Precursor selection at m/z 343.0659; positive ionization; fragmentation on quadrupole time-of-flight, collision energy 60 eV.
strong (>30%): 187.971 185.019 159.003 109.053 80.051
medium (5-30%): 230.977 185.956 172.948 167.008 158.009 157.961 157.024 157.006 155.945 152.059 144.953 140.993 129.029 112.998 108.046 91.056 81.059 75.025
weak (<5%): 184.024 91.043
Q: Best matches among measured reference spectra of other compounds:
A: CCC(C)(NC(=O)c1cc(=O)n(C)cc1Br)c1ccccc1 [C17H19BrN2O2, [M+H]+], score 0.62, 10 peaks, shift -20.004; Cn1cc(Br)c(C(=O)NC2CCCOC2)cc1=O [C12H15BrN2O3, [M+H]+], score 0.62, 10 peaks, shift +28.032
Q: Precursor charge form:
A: [M+H]+
Q: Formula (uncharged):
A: C14H19BrN2O3
Q: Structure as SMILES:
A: Cn1cc(Br)c(C(=O)NC2CCC(CO)CC2)cc1=O
Q: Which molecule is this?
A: 5-bromo-1-methyl-2-oxo-N-[(1s,4s)-4-(hydroxymethyl)cyclohexyl]-1,2-dihydropyridine-4-carboxamide
